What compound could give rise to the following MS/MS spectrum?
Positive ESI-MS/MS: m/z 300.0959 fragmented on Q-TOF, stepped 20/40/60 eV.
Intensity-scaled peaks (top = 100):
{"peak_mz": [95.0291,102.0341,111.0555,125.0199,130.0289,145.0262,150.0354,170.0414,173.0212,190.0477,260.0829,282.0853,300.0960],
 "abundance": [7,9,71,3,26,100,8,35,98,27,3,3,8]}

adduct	[M+H]+
neutral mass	299.0882
precursor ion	C13H13F3N3O2+
fragments	190.0477 C8H7F3NO+, 173.0212 C8H4F3O+, 170.0414 C8H6F2NO+, 145.0262 C7H4F3+, 111.0555 C5H7N2O+
formula	C13H12F3N3O2
rdbe	8
groups	amide; benzene ring; trifluoromethyl
smiles	Cc1noc(CCNC(=O)c2ccccc2C(F)(F)F)n1
